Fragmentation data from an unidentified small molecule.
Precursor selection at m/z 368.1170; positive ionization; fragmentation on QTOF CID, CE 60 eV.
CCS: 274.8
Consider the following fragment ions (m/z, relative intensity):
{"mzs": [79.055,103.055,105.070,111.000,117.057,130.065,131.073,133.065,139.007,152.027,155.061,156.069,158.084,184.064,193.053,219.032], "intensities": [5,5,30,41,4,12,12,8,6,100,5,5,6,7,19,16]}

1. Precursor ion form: [M+H]+
2. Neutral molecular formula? C20H18ClN3O2
3. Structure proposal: Cc1c(C(=O)NC2CCOc3ccccc32)cnn1-c1ccccc1Cl
4. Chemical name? 1-(2-chlorophenyl)-N-(3,4-dihydro-2H-1-benzopyran-4-yl)-5-methyl-1H-pyrazole-4-carboxamide
